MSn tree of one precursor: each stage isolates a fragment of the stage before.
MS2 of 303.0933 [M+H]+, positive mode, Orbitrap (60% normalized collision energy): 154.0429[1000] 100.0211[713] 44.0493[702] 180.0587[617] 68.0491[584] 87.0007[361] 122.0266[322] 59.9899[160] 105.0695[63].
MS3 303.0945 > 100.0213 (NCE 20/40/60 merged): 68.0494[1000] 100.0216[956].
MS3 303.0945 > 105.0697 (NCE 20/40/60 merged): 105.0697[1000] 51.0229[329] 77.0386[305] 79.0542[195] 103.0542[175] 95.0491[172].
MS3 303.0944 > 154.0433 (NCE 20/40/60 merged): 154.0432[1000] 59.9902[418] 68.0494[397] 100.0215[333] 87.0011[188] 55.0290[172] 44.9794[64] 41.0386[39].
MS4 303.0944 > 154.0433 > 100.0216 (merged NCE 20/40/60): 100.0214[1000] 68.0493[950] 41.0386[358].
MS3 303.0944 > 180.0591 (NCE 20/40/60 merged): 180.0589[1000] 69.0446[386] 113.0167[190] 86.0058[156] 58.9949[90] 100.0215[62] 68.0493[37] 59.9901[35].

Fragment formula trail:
C11H19N4O2S2+ -(C7H13N3O2S)-> C4H6NS+
C11H19N4O2S2+ -(C5H11NO2S)-> C6H8N3S+ -(C2H2N2)-> C4H6NS+
C11H19N4O2S2+ -(C3H9NO2S)-> C8H10N3S+
1. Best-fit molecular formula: C11H18N4O2S2
2. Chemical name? N-{[1-(3-cyclopropyl-1,2,4-thiadiazol-5-yl)azetidin-3-yl]methyl}-N-methylmethanesulfonamide
3. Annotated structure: CN(CC1CN(c2nc(C3CC3)ns2)C1)S(C)(=O)=O
